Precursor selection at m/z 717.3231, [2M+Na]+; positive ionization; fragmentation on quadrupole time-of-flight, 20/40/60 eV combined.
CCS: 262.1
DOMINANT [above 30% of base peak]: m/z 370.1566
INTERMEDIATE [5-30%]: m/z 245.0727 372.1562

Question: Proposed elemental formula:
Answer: C18H25N3O2S
Question: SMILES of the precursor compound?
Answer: CC(Sc1ncccc1C(=O)N1CCCCC1)C(=O)N1CCCC1
